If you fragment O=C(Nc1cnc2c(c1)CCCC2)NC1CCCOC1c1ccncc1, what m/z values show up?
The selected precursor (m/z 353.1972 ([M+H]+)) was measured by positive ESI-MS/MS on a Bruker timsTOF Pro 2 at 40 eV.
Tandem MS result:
# s [above 30% of base peak]
134.0607, 162.0921
# m [5-30%]
175.0872, 192.1136
# w [below 5%]
106.0661
Collision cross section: 184.7
